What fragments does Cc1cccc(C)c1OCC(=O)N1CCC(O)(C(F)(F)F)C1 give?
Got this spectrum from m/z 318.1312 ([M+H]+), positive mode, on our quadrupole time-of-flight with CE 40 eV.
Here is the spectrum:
LARGE, >30%: 86.061 105.070 128.071 135.081 156.064 168.064 180.064 197.067
MEDIUM, 5-30%: 77.039 79.055 85.053 91.055 107.050 107.086 121.065 122.073 137.045 138.053 154.048 155.056
